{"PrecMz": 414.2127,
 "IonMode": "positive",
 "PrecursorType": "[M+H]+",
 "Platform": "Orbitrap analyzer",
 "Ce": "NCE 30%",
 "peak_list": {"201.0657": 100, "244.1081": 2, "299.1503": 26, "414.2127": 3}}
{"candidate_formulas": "C21H27N5O4 (-2.1 ppm), C12H29FN9O4P (-2.4 ppm), C18H37Cl2N3OS (+4.8 ppm), C24H29ClFN3 (+4.9 ppm); 42 CHNOPSFCl formulas within 5 ppm", "formula": "C21H27N5O4", "fragments": "299.1503 C16H19N4O2+; 201.0657 C11H9N2O2+", "groups": "amide; tertiary amine; benzene ring; piperazine; morpholine; imidazole", "smiles": "Cc1c[nH]c(=O)n1-c1ccc(C(=O)N2CCN(CC(=O)N3CCOCC3)CC2)cc1"}
